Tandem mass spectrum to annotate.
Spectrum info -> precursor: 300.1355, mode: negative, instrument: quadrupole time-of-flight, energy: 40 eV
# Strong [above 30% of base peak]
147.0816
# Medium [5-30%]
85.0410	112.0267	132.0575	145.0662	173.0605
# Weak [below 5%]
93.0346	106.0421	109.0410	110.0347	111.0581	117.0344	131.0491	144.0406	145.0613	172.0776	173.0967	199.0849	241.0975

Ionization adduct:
[M-H]-
Monoisotopic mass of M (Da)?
301.1426
Formula, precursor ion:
C16H18N3O3-
Identify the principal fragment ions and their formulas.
173.0605 C11H9O2-; 147.0816 C10H11O-; 85.0410 C3H5N2O-
m/z 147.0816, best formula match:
C10H11O-
Neutral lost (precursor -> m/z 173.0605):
C5H9N3O
Give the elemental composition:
C16H19N3O3
RDBE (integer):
9
Predicted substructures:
amide; benzene ring
Molecular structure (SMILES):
Cc1noc(C(C)NC(=O)CC2CCOc3ccccc32)n1
